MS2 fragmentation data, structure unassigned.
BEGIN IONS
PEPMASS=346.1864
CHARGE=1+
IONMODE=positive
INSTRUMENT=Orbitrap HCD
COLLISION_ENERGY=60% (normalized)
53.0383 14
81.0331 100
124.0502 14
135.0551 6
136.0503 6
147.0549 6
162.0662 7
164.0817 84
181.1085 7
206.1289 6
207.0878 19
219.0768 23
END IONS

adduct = [M+H]+
neutral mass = 345.1801
precursor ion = C17H24N5O3+
fragments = 207.0878 C9H11N4O2+; 164.0817 C8H10N3O+; 124.0502 C5H6N3O+; 81.0331 C5H5O+; 53.0383 C4H5+
formula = C17H23N5O3
rdbe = 9
groups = aniline nitrogen, urea, pyrrolidine, furan
name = 1-[(FURAN-2-YL)METHYL]-3-[1-(3-PROPOXYPYRAZIN-2-YL)PYRROLIDIN-3-YL]UREA
smiles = CCCOc1nccnc1N1CCC(NC(=O)NCc2ccco2)C1
